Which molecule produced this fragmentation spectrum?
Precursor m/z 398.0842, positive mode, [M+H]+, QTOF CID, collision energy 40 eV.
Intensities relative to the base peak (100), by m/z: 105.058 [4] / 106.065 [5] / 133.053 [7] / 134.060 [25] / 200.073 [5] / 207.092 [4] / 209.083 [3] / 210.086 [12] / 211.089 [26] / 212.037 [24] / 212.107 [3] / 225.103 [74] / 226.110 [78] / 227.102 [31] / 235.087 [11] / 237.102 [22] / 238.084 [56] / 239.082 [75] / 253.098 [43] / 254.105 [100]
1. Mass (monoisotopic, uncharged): 397.0766
2. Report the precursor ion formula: C16H20N3O5S2+
3. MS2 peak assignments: 237.102 C15H13N2O+, 235.087 C15H11N2O+, 212.037 C9H10NO3S+, 134.060 C8H8NO+, 133.053 C8H7NO+
4. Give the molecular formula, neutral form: C16H19N3O5S2
5. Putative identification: 3-methanesulfonamido-4-methyl-N-(4-methyl-3-sulfamoylphenyl)benzamide
6. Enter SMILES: Cc1ccc(C(=O)Nc2ccc(C)c(S(N)(=O)=O)c2)cc1NS(C)(=O)=O
